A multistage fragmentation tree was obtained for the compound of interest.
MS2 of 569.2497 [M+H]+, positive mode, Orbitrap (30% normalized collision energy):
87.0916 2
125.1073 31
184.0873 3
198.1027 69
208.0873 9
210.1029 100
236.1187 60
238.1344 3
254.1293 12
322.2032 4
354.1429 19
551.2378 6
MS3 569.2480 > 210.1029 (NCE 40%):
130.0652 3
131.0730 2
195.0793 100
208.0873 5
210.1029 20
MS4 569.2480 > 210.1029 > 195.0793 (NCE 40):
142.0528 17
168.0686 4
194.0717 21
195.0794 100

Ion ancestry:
C29H32F3N6O3+ -(C16H20F3N3O3)-> C13H12N3+ -(CH3)-> C12H9N3+
Identify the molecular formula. C29H31F3N6O3. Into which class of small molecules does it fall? Benzenoids > Benzene and substituted derivatives > Benzoic acids and derivatives. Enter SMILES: O=C(NCC(=O)N1CCC(NC2CCC(O)(c3ccc(-c4ncccn4)cn3)CC2)C1)c1cccc(C(F)(F)F)c1.
